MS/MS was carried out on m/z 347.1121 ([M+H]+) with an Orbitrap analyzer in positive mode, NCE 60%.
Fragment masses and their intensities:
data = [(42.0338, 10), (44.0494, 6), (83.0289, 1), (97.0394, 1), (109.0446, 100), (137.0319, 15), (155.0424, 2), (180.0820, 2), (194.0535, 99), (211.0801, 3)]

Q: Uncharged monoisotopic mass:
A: 346.1053
Q: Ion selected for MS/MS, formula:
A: C14H15F4N4O2+
Q: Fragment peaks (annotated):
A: 211.0801 C6H10F3N4O+, 194.0535 C6H7F3N3O+, 109.0446 C7H6F+, 44.0494 C2H6N+, 42.0338 C2H4N+
Q: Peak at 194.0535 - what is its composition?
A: C6H7F3N3O+
Q: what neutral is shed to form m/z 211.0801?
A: C8H5FO
Q: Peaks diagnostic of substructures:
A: 109.0446 = fluorobenzyl
Q: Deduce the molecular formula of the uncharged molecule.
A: C14H14F4N4O2
Q: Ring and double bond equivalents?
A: 8
Q: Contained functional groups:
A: amide; benzene ring; trifluoromethyl; aryl fluoride
Q: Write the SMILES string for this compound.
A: c1(F)ccc(CC(=O)NCCn2nc(C(F)(F)F)n(C)c2=O)cc1
